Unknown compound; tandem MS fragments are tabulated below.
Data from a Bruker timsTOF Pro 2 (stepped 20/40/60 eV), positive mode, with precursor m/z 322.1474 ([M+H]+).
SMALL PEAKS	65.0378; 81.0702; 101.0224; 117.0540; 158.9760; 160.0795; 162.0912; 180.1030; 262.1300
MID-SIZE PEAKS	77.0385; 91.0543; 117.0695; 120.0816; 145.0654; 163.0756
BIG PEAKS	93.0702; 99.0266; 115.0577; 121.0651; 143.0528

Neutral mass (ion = [M+H]+): 322.1474 - 1.0073 = 321.1401 Da.
Mass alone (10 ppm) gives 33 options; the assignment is C17H23NO3S, error +0.8 ppm, RDBE 7.
Key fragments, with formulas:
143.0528 C7H11OS+, loss of C10H13NO2
121.0651 C8H9O+, loss of C9H15NO2S
115.0577 C6H11S+, loss of C11H13NO3
99.0266 C5H7S+, loss of C12H17NO3
93.0702 C7H9+, loss of C10H15NO3S
Q: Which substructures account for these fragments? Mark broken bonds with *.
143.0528 *C(=O)CC1CCSCC1
115.0577 *CC1CCSCC1
99.0266 *C1CCSCC1
93.0702 *c1ccccc1C
Compound: Cc1ccccc1C(CC(=O)O)NC(=O)CC1CCSCC1; Formula: C17H23NO3S
